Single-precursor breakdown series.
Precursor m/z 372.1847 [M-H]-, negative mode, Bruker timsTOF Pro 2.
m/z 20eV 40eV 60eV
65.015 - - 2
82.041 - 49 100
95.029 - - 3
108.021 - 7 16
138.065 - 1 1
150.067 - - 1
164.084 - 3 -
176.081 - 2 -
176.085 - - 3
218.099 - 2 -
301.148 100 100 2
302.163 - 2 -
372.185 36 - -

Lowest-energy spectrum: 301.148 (C16H18FN4O-) on top. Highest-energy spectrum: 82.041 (C3H4N3-) on top.
1. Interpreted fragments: 301.148 C16H18FN4O-, 108.021 C4H2N3O-, 82.041 C3H4N3-
2. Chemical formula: C19H24FN5O2
3. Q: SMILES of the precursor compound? NC(=O)CCn1ccc(NC(=O)C2CCCN(Cc3cccc(F)c3)C2)n1
